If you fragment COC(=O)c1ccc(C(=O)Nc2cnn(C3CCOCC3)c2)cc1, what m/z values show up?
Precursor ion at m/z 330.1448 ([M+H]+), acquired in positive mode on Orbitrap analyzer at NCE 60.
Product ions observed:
mz,intensity,formula
43.018,15,C2H3O+
55.054,25,C4H7+
57.033,3,C3H5O+
57.070,15,C4H9+
67.054,35,C5H7+
85.064,4,C5H9O+
135.044,6,C8H7O2+
163.038,100,C9H7O3+
199.050,5,C11H7N2O2+
214.061,13,C11H8N3O2+
230.068,5,
246.087,3,C12H12N3O3+
